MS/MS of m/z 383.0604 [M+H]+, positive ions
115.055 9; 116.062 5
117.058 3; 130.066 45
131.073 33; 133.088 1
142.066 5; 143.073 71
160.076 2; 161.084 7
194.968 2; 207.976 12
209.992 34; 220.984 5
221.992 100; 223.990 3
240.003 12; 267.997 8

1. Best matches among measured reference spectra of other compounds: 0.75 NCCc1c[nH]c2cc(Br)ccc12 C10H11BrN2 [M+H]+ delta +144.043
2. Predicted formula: C16H19BrN2O4
3. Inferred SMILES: O=C(O)C1CCN(CC(=O)N2CCOCC2)c2ccc(Br)cc21
4. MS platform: Bruker timsTOF Pro 2
5. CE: 60 eV
6. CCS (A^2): 182.6
